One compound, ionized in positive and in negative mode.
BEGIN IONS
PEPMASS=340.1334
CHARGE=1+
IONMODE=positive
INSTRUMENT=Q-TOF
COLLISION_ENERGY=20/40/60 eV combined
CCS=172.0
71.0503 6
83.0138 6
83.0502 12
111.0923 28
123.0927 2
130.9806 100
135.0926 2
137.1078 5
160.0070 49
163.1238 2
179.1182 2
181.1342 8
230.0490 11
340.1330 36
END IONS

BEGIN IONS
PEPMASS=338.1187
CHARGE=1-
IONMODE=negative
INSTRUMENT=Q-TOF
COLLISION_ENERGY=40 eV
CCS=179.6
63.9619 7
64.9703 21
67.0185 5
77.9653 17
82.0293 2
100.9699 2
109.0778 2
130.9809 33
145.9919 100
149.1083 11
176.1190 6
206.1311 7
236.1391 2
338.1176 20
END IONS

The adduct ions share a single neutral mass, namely 339.1261 from 340.1334 as [M+H]+; 339.1260 from 338.1187 as [M-H]-.
Formula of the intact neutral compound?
C15H21N3O4S
Give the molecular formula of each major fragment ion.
from the [M+H]+ precursor, 230.0490 C9H12NO4S+; 160.0070 C5H6NO3S+; 130.9806 C4H3O3S+; 111.0923 C6H11N2+; 83.0502 C5H7O+
Molecular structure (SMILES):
Cc1nn(C)c(C)c1C1OCCC1CNS(=O)(=O)c1ccoc1
